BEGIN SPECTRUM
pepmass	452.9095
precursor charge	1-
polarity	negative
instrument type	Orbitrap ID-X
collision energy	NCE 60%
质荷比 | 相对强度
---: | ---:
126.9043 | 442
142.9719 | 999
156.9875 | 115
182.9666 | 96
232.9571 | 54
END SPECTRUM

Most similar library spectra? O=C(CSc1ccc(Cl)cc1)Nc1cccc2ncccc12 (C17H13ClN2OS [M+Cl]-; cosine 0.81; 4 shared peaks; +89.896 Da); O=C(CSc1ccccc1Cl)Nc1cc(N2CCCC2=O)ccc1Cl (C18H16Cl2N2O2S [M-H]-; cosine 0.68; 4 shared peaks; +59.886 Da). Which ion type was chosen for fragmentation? [M+Cl]-. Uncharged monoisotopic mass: 417.9404. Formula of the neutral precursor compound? C14H12ClIN2OS. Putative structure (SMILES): C(Sc1ccc(Cl)cc1)C(=O)Nc1ncc(I)cc1C.
